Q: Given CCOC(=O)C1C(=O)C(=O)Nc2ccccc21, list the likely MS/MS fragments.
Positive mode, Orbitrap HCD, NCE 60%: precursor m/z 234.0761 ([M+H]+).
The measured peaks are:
strong (>30%): 132.044 [C8H6NO+] 104.049 [C7H6N+] 114.034 [C8H4N+]
medium (5-30%): 160.039 [C9H6NO2+] 188.035 [C10H6NO3+] 95.049
weak (<5%): 206.045 [C10H8NO4+]
